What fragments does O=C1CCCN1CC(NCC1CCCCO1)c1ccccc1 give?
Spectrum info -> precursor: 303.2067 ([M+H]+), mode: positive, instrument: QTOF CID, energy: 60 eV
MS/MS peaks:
120.0812; 100 | 91.0544; 93 | 69.0336; 55 | 103.0546; 54 | 105.0701; 49 | 130.0653; 49 | 132.0813; 40 | 170.0967; 34 | 160.1126; 29 | 115.0546; 28 | 128.0624; 24 | 188.1074; 20 | 86.0599; 20 | 77.0385; 19 | 144.0811; 18 | 131.0855; 16 | 79.0542; 11 | 119.0726; 9 | 127.0544; 9
Ion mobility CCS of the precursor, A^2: 174.2
